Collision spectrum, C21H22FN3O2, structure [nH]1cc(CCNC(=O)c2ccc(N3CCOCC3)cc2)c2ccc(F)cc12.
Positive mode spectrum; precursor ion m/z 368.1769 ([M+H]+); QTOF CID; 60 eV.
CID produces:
medium, 5-30% at m/z 91.055 / 115.055 / 118.066 [C8H8N+] / 119.074 / 135.061 / 161.063 [C10H8FN+] / 162.072 [C10H9FN+].
strong, above 30% of base peak at m/z 190.087 [C11H12NO2+].
CCS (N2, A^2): 271.4
